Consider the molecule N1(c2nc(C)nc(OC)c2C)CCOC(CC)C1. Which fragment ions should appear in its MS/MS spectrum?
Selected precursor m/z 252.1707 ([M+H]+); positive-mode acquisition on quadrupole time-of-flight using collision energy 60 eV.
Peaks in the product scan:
# BIG PEAKS [30-100%]
81.021	82.029 [C4H4NO+]	94.052 [C5H6N2+]	122.048 [C6H6N2O+]	125.071 [C6H9N2O+]	178.098 [C9H12N3O+]
# MID-SIZE PEAKS [5-30%]
80.049 [C5H6N+]	93.045 [C5H5N2+]	95.060 [C5H7N2+]	107.060 [C6H7N2+]	108.045 [C6H6NO+]	123.055 [C6H7N2O+]	124.064 [C6H8N2O+]	150.068 [C7H8N3O+]	164.082 [C8H10N3O+]	176.083 [C9H10N3O+]
Ion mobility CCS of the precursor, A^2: 159.1
